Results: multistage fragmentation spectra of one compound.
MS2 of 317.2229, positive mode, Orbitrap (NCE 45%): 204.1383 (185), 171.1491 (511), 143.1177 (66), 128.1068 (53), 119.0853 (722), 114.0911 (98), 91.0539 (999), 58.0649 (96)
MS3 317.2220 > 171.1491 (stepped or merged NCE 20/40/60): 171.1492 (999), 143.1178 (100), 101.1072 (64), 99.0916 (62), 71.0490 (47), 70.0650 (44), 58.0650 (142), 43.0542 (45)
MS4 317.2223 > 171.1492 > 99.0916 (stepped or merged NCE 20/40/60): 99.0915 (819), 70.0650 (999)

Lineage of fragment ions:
C19H29N2O2+ -(C10H10O)-> C9H19N2O+ -(C4H8O)-> C5H11N2+
Q: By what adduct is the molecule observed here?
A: [M+H]+
Q: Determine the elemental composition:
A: C19H28N2O2
Q: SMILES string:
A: C1CN(C2CCOC2)CCCN1C(=O)C(CC)c1ccccc1
